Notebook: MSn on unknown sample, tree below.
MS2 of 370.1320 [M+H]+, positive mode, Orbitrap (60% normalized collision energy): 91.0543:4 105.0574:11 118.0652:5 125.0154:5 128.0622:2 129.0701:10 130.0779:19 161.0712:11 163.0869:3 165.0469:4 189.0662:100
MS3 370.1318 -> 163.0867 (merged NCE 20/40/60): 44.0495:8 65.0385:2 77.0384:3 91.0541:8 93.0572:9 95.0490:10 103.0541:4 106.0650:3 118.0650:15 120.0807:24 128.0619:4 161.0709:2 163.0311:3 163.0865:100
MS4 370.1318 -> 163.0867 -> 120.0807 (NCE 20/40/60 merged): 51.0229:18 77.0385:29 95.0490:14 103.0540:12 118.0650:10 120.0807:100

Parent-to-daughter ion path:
C20H21ClN3O2+ -(C11H10ClNO)-> C9H11N2O+ -(CHNO)-> C8H10N+
- Suggest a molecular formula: C20H20ClN3O2
- Connectivity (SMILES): N1(C(=O)c2ccc(N3CCNC3=O)cc2)CCCC1c1cccc(Cl)c1
